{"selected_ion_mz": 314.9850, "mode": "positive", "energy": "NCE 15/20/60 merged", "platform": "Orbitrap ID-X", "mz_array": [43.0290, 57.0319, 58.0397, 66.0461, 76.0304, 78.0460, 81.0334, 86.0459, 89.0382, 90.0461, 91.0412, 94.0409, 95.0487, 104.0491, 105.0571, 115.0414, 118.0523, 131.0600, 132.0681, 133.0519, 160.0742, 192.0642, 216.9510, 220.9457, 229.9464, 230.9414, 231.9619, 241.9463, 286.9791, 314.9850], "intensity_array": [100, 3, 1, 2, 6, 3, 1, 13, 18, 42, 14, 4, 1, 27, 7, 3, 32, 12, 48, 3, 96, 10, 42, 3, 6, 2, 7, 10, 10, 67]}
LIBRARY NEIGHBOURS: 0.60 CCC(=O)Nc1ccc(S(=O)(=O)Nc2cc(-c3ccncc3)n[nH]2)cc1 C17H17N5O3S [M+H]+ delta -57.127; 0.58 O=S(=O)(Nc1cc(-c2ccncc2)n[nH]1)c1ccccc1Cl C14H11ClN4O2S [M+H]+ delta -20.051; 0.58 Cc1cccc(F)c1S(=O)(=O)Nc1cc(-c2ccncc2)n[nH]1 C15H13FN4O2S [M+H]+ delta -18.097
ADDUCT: [M+H]+
NEUTRAL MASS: 313.9777
FORMULA: C8H7IN6
FRAGMENTS: 231.9619 C7H7IN+; 105.0571 C7H7N+; 104.0491 C7H6N+; 89.0382 C7H5+; 86.0459 CH4N5+
GROUPS: benzene ring
SMILES: Nc1nnnn1N=Cc1cccc(I)c1
